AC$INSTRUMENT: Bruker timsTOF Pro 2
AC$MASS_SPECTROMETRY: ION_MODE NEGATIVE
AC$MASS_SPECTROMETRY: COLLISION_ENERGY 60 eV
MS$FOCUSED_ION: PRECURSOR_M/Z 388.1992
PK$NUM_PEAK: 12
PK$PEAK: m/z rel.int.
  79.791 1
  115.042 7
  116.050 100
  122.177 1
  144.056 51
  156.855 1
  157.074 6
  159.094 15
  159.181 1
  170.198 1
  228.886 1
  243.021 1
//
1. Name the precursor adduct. [M+HCOO]-
2. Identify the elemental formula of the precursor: C19H26N5O4-
3. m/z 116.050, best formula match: C8H6N-
4. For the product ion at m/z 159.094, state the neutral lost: C9H15N3O4
5. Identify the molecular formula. C18H25N5O2
6. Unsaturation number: 9
7. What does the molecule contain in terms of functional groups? methoxy; urea; benzene ring
8. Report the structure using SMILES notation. COCC1(CNC(=O)NC(C)c2ccc(-n3ccnn3)cc2)CCC1
